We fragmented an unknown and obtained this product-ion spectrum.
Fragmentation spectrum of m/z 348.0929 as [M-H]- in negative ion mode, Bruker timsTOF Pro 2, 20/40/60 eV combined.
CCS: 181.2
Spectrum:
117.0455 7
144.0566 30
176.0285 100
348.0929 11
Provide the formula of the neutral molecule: C18H15N5OS. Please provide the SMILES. N#Cc1ccccc1NC(=O)CCSc1nncn1-c1ccccc1. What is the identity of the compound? N-(2-cyanophenyl)-3-[(4-phenyl-4H-1,2,4-triazol-3-yl)sulfanyl]propanamide.
